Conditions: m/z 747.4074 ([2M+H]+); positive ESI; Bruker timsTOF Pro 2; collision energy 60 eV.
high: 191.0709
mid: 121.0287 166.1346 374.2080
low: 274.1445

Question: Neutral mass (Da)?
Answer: 373.2002
Question: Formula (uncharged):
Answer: C20H27N3O4
Question: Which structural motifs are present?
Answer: amide, urea, benzene ring, piperidine
Question: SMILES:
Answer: O=C(c1ccc(OC2CCOC2)cc1)N1CCC(N2CCCNC2=O)CC1
